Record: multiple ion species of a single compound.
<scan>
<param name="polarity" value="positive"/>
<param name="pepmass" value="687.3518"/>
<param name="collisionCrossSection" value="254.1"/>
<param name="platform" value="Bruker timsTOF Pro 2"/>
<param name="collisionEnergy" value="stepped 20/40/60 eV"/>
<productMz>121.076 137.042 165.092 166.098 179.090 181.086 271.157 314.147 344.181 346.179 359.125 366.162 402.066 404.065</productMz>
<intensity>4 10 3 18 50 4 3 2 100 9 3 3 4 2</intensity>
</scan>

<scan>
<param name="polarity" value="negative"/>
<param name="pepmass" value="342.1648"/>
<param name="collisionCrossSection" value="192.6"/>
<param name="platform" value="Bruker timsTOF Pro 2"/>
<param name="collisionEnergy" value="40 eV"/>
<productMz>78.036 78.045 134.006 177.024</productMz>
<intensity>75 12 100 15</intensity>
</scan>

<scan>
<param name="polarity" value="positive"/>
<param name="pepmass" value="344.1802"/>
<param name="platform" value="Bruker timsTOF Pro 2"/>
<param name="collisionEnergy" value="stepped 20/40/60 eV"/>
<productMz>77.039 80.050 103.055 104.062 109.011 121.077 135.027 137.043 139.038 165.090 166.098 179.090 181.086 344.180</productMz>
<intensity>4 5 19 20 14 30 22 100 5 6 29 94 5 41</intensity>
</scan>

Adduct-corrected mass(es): 343.1723 from 687.3518 as [2M+H]+; 343.1721 from 342.1648 as [M-H]-; 343.1729 from 344.1802 as [M+H]+.
Formula	C19H25N3OS
Fragments	from the [M-H]- precursor, 78.036 C5H4N-
Smiles	CC(C)Sc1ccc(C(C)NC(=O)N(C)Cc2ccncc2)cc1
